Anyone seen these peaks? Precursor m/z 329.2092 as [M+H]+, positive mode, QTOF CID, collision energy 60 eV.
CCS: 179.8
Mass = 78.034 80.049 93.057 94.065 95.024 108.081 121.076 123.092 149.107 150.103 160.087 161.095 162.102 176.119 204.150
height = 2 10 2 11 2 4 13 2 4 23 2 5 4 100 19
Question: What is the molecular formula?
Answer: C17H24N6O
Question: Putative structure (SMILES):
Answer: C1CC(n2ccc(C(=O)NC)n2)CN(c2cc(C)nc(CC)n2)C1
Question: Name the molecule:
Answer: 1-[1-(2-ethyl-6-methylpyrimidin-4-yl)piperidin-3-yl]-N-methyl-1H-pyrazole-3-carboxamide
